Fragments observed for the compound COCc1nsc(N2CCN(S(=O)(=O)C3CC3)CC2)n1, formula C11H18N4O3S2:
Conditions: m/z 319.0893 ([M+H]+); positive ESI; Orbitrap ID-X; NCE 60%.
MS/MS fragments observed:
83.0599 ; intensité 100 C4H7N2+
71.9898 ; intensité 93 C2H2NS+
182.0617 ; intensité 43 C7H10N4S+
142.0429 ; intensité 17 C5H8N3S+
247.0443 ; intensité 14
110.0708 ; intensité 12
84.0678 ; intensité 12 C4H8N2+
44.9791 ; intensité 7 CHS+
56.0492 ; intensité 5 C3H6N+
115.0320 ; intensité 5 C4H7N2S+
149.0818 ; intensité 5
